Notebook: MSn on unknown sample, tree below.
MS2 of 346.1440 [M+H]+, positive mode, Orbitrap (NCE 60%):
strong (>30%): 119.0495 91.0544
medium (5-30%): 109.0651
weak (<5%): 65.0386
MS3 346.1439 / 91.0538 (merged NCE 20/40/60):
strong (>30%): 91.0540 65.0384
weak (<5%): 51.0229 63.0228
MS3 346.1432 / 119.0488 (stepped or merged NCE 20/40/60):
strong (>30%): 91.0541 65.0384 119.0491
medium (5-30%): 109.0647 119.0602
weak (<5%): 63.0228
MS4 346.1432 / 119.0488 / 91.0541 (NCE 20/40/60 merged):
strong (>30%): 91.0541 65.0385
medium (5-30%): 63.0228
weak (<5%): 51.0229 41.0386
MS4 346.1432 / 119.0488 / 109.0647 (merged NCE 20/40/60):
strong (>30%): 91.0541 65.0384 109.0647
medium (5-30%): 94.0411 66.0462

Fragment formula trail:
C22H20NO3+, minus C15H13NO3 gives C7H7+
C22H20NO3+, minus C14H13NO2 gives C8H7O+, minus CO gives C7H7+
formula	C22H19NO3
smiles	Cc1cccc(C(=O)Nc2cccc(OC(=O)c3cccc(C)c3)c2)c1
